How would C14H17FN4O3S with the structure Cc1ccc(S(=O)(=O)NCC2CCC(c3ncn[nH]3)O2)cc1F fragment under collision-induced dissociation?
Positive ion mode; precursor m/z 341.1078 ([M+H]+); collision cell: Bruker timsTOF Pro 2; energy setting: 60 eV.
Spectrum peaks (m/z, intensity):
(109.045 100), (83.030 23), (108.056 11), (134.072 10), (122.072 10), (133.064 8), (110.072 5), (83.048 5)
CCS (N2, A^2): 176.3
